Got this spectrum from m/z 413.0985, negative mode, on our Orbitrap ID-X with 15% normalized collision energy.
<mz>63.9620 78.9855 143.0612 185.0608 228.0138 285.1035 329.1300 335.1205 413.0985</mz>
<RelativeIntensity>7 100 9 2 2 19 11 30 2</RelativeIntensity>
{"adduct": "[M-H]-", "formula": "C21H19FN2O4S", "fragments": "335.1205 C20H16FN2O2-; 285.1035 C19H13N2O-; 78.9855 CH3O2S-; 63.9620 O2S-", "smiles": "CS(=O)(=O)N(CC(=O)Nc1ccc(Oc2ccccc2)cc1)c1ccccc1F"}
